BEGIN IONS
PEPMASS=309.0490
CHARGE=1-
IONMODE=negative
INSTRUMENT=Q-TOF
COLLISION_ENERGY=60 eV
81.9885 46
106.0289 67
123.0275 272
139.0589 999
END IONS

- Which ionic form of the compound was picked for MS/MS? [M-H]-
- Which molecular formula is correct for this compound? C12H14N4O2S2
- Assign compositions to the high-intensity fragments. 139.0589 C8H11S-; 123.0275 C7H7S-; 81.9885 C4H2S-
- What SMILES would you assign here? CC(C)(C)c1ccc(S(=O)(=O)Nc2[nH]ncc2C#N)s1
- Name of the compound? 5-tert-butyl-N-(4-cyano-1H-pyrazol-5-yl)thiophene-2-sulfonamide
